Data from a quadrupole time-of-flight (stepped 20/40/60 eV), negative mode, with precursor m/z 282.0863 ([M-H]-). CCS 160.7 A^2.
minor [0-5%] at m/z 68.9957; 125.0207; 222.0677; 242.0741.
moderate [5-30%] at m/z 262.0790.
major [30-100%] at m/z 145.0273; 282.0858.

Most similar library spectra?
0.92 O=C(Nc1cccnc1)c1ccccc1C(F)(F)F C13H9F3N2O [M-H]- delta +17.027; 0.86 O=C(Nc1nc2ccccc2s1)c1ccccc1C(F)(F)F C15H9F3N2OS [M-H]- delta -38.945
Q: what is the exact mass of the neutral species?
283.0932
Formula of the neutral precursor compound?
C13H12F3N3O
What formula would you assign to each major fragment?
262.0790 C13H10F2N3O-, 242.0741 C13H9FN3O-, 222.0677 C13H8N3O-, 145.0273 C7H4F3-
double_bond_equivalents:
8
Which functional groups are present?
amide, benzene ring, pyrazole, trifluoromethyl
Structure, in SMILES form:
Cc1cc(NC(=O)c2ccccc2C(F)(F)F)n(C)n1
